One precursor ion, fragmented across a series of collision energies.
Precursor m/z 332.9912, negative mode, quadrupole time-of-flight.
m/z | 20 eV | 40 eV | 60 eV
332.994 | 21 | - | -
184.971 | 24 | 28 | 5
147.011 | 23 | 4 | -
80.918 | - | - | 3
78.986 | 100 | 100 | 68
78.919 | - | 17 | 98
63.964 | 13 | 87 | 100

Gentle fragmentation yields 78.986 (CH3O2S-) as the main ion, while stronger fragmentation makes 63.964 (O2S-) the main ion.
1. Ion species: [M-H]-
2. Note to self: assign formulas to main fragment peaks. 184.971 C6H6BrN2-, 147.011 C5H7O3S-, 78.986 CH3O2S-, 78.919 Br-, 63.964 O2S-
3. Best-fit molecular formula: C11H15BrN2O3S
4. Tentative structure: Cc1nc(NC(=O)CCCS(C)(=O)=O)ccc1Br
